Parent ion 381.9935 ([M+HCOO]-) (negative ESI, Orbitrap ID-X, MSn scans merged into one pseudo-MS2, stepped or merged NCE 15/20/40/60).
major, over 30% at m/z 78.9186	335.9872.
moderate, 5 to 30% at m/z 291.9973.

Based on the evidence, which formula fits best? C14H12BrNO4
Neutral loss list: CH2O2 (formic acid from the adduct) to 335.9872
Structural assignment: C(CC(=O)Nc1cc(Br)cc(C(=O)O)c1)c1ccco1
